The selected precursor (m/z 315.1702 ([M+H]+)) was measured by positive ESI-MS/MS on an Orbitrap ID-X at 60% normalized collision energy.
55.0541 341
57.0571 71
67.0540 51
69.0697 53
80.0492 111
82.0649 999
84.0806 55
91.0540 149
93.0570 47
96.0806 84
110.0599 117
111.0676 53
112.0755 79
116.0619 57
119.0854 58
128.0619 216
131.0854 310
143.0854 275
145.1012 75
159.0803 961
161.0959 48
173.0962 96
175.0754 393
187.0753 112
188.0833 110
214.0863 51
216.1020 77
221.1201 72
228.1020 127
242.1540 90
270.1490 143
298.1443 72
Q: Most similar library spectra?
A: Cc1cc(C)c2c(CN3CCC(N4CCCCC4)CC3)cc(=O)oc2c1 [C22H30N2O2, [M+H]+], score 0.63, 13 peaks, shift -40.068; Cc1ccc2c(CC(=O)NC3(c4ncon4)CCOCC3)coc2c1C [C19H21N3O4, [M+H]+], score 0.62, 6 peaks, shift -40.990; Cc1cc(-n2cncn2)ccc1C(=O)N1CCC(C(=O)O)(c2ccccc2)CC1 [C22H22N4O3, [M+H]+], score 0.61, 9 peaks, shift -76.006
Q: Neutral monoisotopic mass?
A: 314.1630
Q: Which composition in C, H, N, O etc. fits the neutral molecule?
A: C18H22N2O3
Q: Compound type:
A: Phenylpropanoids and polyketides > Coumarins and derivatives
Q: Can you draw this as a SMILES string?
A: Cc1ccc2c(CN3CCC(C(N)=O)CC3)cc(=O)oc2c1C
